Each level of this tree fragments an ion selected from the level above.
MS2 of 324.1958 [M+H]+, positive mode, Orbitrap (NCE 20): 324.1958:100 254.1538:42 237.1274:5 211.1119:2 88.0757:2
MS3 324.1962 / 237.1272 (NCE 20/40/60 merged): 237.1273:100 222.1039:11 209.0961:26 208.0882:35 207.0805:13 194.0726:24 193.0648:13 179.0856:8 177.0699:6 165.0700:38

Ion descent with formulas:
C21H26NO2+, minus C4H9NO gives C17H17O+
1. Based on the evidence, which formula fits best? C21H25NO2
2. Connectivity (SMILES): CCCC(=O)N1CCc2c(-c3ccc(OC)cc3)cccc2C1C
3. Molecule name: 1-[5-(4-METHOXYPHENYL)-1-METHYL-1,2,3,4-TETRAHYDROISOQUINOLIN-2-YL]BUTAN-1-ONE
